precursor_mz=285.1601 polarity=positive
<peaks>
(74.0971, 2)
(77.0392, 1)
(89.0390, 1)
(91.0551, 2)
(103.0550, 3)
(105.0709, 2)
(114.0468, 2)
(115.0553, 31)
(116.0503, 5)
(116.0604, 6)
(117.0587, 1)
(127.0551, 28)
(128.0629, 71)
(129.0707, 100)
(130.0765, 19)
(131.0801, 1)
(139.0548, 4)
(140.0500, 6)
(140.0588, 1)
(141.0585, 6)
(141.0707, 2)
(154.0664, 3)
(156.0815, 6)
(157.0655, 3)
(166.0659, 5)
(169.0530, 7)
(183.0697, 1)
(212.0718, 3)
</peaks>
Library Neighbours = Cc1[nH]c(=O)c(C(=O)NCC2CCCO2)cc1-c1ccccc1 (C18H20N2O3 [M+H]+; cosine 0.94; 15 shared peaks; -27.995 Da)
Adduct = [M+H]+
Neutral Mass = 284.1525
Formula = C17H20N2O2
Smiles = CCN(CC)C(=O)c1cc(-c2ccccc2)c(C)[nH]c1=O
Instrument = Bruker timsTOF Pro 2
Collision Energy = 60 eV
Ccs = 167.0
